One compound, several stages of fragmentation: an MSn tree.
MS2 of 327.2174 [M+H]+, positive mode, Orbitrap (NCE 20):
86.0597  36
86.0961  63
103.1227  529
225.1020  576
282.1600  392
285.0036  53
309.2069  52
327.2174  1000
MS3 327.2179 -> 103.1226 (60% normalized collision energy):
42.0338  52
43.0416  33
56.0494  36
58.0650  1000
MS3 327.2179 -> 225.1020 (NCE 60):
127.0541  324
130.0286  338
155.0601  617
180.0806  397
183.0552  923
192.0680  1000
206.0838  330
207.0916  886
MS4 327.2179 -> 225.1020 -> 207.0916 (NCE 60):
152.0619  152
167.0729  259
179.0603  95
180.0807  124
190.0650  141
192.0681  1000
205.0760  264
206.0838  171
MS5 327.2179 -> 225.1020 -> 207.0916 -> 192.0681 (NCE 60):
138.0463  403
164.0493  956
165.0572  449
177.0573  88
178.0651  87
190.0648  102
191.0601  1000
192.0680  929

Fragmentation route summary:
C19H27N4O+ -(C14H12N2O)-> C5H15N2+
C19H27N4O+ -(C5H14N2)-> C14H13N2O+ -(H2O)-> C14H11N2+ -(CH3)-> C13H8N2+
Formula	C19H26N4O
Name	N-(3-(dimethylamino)propyl)-2-(4,5,6,7-tetrahydro-2H-indazol-3-yl)benzamide
Smiles	C(CCN(C)C)NC(=O)c1ccccc1-c1n[nH]c2c1CCCC2
